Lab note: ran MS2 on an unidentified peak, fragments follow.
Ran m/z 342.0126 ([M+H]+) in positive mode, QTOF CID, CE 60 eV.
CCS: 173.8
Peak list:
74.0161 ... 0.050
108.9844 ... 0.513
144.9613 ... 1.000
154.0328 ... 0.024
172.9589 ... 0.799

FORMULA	C15H13Cl2NO2S
GROUPS	amide; methoxy; thioether; benzene ring; aryl chloride
SMILES	COc1cc(SC)ccc1NC(=O)c1c(Cl)cccc1Cl
